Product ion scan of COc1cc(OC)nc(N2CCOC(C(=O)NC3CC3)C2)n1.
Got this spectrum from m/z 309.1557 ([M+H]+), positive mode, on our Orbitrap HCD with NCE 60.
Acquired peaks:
69.0446 14
139.0502 17
157.0608 18
168.0769 100
180.0769 14
182.0926 14
196.1081 53
224.1032 58
